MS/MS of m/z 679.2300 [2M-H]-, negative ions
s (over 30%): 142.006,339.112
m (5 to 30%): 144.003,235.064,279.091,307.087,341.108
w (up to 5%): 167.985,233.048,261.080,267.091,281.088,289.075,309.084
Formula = C16H21ClN2O4
Fragments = 339.112 C16H20ClN2O4-, 279.091 C14H16ClN2O2-, 235.064 C12H12ClN2O-, 142.006 C6H5ClNO-
Smiles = C(=O)(OC)C(C)N1CCC(C(=O)Nc2cc(Cl)ccc2O)CC1
Instrument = Bruker timsTOF Pro 2
Collision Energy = 60 eV
Ccs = 256.5
